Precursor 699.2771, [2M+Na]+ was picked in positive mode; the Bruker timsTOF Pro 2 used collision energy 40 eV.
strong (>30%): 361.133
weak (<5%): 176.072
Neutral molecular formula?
C20H19FN2O2
